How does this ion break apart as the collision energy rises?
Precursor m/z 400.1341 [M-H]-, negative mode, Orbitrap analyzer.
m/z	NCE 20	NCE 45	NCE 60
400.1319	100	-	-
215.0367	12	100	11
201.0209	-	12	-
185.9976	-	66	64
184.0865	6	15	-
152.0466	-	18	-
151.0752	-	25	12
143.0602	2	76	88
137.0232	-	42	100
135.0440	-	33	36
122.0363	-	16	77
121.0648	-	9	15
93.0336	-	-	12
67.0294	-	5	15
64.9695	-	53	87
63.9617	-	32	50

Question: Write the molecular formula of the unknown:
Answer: C20H23N3O4S
Question: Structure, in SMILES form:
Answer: COc1cc(S(=O)(=O)NC(C)c2ccc(-n3ccnc3)cc2)c(OC)cc1C
